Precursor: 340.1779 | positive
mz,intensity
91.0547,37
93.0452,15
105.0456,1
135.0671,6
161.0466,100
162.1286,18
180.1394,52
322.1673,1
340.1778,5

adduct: [M+H]+
candidate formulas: C17H26ClN3O2 (-2.2 ppm), C14H29NO6S (-2.8 ppm), C18H21N5O2 (+3.2 ppm), C15H31ClNO3P (-7.0 ppm); 31 CHNOPSFCl formulas within 10 ppm
formula: C18H21N5O2
precursor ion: C18H22N5O2+
fragments: 180.1394 C11H18NO+, 162.1286 C11H16N+, 161.0466 C7H5N4O+, 135.0671 C6H7N4+, 91.0547 C7H7+
smiles: c1cccn2c(NC(=O)N(Cc3ccccc3)CC(C)(C)O)nnc12
name: 1-benzyl-1-(2-hydroxy-2-methylpropyl)-3-{[1,2,4]triazolo[4,3-a]pyridin-3-yl}urea
instrument: Bruker timsTOF Pro 2
collision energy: stepped 20/40/60 eV
ccs: 182.5
